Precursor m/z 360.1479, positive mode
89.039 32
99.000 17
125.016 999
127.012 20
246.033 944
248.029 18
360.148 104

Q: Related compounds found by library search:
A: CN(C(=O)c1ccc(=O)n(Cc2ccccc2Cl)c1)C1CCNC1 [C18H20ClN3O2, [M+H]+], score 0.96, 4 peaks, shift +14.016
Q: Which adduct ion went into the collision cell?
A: [M+H]+
Q: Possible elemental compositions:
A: C19H22ClN3O2 (+1.6 ppm), C9H19F6N5O3 (+3.9 ppm), C12H16F3N9O (-6.6 ppm), C12H27ClFN5S2 (+7.2 ppm), C10H23F2N7OS2 (+9.1 ppm); 69 CHNOPSFCl formulas within 10 ppm
Q: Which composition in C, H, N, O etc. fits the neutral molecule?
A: C19H22ClN3O2
Q: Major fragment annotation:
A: 125.016 C7H6Cl+; 89.039 C7H5+
Q: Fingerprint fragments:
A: 125.016 = chlorobenzyl
Q: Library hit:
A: 1-[(2-chlorophenyl)methyl]-5-(3,5-dimethylpiperazine-1-carbonyl)-1,2-dihydropyridin-2-one
Q: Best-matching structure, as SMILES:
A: CC1CN(C(=O)c2ccc(=O)n(Cc3ccccc3Cl)c2)CC(C)N1
Q: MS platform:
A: Bruker timsTOF Pro 2
Q: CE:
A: 20/40/60 eV combined
Q: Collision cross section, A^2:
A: 186.3
